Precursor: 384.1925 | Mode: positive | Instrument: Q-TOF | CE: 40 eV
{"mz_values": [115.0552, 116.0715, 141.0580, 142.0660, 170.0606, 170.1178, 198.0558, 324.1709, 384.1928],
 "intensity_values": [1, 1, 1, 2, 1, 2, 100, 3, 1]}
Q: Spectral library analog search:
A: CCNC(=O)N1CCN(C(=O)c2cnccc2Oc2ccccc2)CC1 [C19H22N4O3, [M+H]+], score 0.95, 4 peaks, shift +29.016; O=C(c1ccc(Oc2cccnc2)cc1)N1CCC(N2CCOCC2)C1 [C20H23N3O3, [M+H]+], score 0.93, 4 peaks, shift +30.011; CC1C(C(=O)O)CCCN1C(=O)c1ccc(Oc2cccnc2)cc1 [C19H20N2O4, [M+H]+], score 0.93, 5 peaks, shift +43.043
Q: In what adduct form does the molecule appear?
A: [M+H]+
Q: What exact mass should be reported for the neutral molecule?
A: 383.1845
Q: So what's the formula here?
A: C21H25N3O4
Q: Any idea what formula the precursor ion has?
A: C21H26N3O4+
Q: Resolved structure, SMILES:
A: COC(=O)CN1CCCC(CNC(=O)c2ccc(Oc3cccnc3)cc2)C1
Q: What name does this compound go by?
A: methyl 2-[3-({[4-(pyridin-3-yloxy)phenyl]formamido}methyl)piperidin-1-yl]acetate
